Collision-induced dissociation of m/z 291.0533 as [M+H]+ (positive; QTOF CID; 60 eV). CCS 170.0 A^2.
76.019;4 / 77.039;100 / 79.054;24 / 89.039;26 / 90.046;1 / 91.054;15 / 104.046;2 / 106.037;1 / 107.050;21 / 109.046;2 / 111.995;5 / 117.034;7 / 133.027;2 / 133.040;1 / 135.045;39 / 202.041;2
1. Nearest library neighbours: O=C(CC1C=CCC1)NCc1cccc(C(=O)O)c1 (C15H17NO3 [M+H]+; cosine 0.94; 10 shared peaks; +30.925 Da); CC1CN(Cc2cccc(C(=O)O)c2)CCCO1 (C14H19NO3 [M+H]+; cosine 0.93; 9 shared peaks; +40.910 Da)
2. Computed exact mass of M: 290.0458
3. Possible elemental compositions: C14H11ClN2O3 (+0.7 ppm), C9H14ClF3N2OS (-2.5 ppm), C8H15FO8S (-3.9 ppm); 61 CHNOPSFCl formulas within 10 ppm
4. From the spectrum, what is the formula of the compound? C14H11ClN2O3
5. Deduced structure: O=C(O)c1cccc(CNC(=O)c2ccc(Cl)cn2)c1
